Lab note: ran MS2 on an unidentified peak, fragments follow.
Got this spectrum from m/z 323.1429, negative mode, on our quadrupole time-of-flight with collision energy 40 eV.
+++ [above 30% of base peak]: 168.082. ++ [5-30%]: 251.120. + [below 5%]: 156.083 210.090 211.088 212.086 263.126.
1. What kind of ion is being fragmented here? [M-H]-
2. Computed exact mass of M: 324.1474
3. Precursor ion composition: C19H19N2O3-
4. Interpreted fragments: 251.120 C16H15N2O-; 211.088 C13H11N2O-; 168.082 C12H10N-
5. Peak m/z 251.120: C16H15N2O-
6. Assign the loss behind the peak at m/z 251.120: C3H4O2
7. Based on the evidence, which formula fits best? C19H20N2O3
8. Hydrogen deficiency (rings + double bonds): 11
9. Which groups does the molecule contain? carboxylic acid; amide; benzene ring; pyridine
10. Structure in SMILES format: Cc1nc(-c2ccccc2)ccc1C(=O)NC1(CC(=O)O)CCC1
11. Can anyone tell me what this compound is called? 2-[1-(2-methyl-6-phenylpyridine-3-amido)cyclobutyl]acetic acid
